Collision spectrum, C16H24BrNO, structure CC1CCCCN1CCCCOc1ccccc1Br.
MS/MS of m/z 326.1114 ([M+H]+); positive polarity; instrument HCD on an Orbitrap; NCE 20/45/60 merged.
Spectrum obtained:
strong (>30%): 326.112 [C16H25BrNO+]
medium (5-30%): 55.054 [C4H7+] 78.046 [C6H6+] 84.081 [C5H10N+] 112.112 [C7H14N+] 133.065 [C9H9O+] 140.143 [C9H18N+] 148.088 [C10H12O+] 156.965 [C6H6Br+] 184.960 [C7H6BrO+]
weak (<5%): 154.159 [C10H20N+] 227.007 [C10H12BrO+]
